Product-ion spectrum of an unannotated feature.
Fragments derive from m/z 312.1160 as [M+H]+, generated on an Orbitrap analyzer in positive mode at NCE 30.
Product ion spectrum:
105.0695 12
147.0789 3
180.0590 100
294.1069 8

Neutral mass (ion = [M+H]+): 312.1160 - 1.0073 = 311.1087 Da.
Formula: C17H17N3OS, -1.6 ppm, RDBE 11 (one of 19 candidates at 5 ppm).
The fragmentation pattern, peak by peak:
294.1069 C17H16N3S+, loss of water (H2O)
180.0590 C8H10N3S+, loss of C9H8O
105.0695 C8H9+, loss of C9H9N3OS
Here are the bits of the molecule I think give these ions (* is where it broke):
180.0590 *Nc1cc(-c2ccn[nH]2)sc1C
105.0695 *CCc1ccccc1
Thus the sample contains N-[2-METHYL-5-(1H-PYRAZOL-5-YL)THIOPHEN-3-YL]-3-PHENYLPROPANAMIDE (C17H17N3OS), drawn as Cc1sc(-c2ccn[nH]2)cc1NC(=O)CCc1ccccc1.
